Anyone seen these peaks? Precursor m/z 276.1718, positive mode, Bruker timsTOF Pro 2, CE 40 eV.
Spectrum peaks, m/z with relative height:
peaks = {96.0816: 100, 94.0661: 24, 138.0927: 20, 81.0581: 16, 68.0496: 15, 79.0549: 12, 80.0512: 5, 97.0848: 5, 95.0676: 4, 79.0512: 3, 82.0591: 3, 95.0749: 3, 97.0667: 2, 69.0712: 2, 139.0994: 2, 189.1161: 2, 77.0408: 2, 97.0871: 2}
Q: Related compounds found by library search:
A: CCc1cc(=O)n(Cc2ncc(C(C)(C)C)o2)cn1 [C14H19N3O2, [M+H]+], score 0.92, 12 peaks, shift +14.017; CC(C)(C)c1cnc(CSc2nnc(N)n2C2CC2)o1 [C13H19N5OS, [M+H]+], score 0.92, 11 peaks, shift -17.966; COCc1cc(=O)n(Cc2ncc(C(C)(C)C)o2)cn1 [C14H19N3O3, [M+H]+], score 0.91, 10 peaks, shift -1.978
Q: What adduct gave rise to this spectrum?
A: [M+H]+
Q: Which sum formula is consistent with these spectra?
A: C15H21N3O2
Q: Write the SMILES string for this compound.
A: CC(C)c1cc(=O)n(Cc2ncc(C(C)(C)C)o2)cn1
Q: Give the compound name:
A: 3-[(5-tert-butyl-1,3-oxazol-2-yl)methyl]-6-(propan-2-yl)-3,4-dihydropyrimidin-4-one
